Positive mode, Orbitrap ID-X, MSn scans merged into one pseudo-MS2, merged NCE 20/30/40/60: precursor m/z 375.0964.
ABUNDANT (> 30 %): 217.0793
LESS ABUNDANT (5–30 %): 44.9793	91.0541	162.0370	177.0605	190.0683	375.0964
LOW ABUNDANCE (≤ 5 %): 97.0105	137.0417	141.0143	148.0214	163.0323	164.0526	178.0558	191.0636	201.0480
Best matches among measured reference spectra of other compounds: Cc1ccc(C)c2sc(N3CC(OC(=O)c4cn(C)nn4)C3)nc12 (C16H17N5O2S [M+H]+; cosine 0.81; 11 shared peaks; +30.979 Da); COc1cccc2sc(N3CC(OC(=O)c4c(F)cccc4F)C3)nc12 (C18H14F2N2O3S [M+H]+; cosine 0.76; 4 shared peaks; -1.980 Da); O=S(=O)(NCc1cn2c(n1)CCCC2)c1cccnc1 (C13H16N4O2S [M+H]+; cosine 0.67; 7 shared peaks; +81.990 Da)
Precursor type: [M+H]+
Identify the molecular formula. C19H16F2N2O2S
Determine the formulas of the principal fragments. 217.0793 C12H13N2S+, 190.0683 C11H12NS+, 163.0323 C8H7N2S+, 162.0370 C9H8NS+, 141.0143 C7H3F2O+
Enter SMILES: Cc1ccc(C)c2sc(N3CC(OC(=O)c4c(F)cccc4F)C3)nc12
